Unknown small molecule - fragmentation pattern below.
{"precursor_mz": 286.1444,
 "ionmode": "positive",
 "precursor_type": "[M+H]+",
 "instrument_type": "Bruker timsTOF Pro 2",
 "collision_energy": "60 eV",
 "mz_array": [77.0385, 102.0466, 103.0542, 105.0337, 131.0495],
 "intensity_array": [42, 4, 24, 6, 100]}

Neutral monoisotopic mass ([M+H]+): 286.1444 - 1.0073 = 285.1371 Da
For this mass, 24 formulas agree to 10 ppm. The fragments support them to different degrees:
C10H19N7OS -0.2 ppm, 100%
C17H19NO3 +2.2 ppm, 100%
C11H20N5O2P +5.8 ppm, 100%
Coverage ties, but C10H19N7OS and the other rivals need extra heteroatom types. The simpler C17H19NO3 is right (+2.2 ppm; RDBE 9).
The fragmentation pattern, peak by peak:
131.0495 C9H7O+, loss of C8H13NO2
105.0337 C7H5O+, loss of C10H15NO2
103.0542 C8H7+, loss of C9H13NO3
102.0466 C8H6+, loss of C9H14NO3
77.0385 C6H5+, loss of C11H15NO3; phenyl
Substructure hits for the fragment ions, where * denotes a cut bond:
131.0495 *Cc1cc2ccccc2o1
Matched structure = (3aS,6aR)-2-[(1-benzofuran-2-yl)methyl]-octahydrocyclopenta[c]pyrrole-3a-carboxylic acid, C17H19NO3, O=C(O)C12CCCC1CN(Cc1cc3ccccc3o1)C2
